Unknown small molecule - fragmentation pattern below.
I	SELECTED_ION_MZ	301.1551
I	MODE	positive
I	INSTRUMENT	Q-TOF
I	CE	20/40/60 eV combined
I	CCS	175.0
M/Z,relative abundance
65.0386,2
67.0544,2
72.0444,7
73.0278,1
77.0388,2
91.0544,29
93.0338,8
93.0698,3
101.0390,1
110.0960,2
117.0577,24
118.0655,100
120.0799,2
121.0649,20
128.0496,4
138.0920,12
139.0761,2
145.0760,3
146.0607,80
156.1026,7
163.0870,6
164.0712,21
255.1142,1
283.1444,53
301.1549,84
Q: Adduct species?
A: [M+H]+
Q: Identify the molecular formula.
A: C17H20N2O3
Q: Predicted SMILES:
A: O=C(NC1C2CCC(C2)C1C(=O)O)C1CC1c1cccnc1
Q: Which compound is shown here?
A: (1RS,2SR,3RS,4SR)-3-[(1RS&,2RS&)-2-(pyridin-3-yl)cyclopropaneamido]bicyclo[2.2.1]heptane-2-carboxylic acid
